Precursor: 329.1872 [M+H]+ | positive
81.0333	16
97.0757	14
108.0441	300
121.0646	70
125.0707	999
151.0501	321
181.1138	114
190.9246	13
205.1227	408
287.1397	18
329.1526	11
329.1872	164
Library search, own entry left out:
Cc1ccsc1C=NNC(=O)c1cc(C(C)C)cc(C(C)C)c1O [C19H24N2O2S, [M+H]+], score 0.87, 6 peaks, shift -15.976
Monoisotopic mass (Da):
328.1787
Formula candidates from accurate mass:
C16H25FN2O4 (+0.3 ppm), C16H31ClF2S (-1.2 ppm), C10H29N6O2PS (-3.4 ppm), C19H24N2O3 (+3.8 ppm); 20 CHNOPSFCl formulas within 5 ppm
What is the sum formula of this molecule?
C19H24N2O3
Assign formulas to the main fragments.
205.1227 C13H17O2+; 151.0501 C7H7N2O2+; 125.0707 C6H9N2O+; 108.0441 C6H6NO+
Canonical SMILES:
CC(=NNC(=O)c1cc(C(C)C)cc(C(C)C)c1O)c1ccco1
MS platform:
Orbitrap ID-X
CE:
NCE 30%
